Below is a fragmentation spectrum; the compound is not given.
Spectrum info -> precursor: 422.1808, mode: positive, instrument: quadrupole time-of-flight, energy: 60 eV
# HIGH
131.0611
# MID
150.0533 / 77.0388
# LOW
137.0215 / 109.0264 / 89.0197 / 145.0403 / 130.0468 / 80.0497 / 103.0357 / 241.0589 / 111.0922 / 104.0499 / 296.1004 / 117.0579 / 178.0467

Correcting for [M+H]+, the parent compound comes out at 422.1808 - 1.0073 = 421.1735 Da.
135 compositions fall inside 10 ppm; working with C20H22F3N5O2 (+2.3 ppm; RDBE 11).
Diagnostic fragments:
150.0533 C6H7F3N+, loss of C14H16N4O2
109.0264 C4H4F3+, loss of C16H19N5O2
77.0388 C6H5+, loss of C14H18F3N5O2; phenyl
Give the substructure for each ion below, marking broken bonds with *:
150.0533 *CN1CCC(*)(C(F)(F)F)C1
77.0388 *c1ccccc1
Answer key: N-(2-cyanoethyl)-N-ethyl-2-[3-(3-phenyl-1,2,4-oxadiazol-5-yl)-3-(trifluoromethyl)pyrrolidin-1-yl]acetamide (C20H22F3N5O2); SMILES CCN(CCC#N)C(=O)CN1CCC(c2nc(-c3ccccc3)no2)(C(F)(F)F)C1
Stereoisomers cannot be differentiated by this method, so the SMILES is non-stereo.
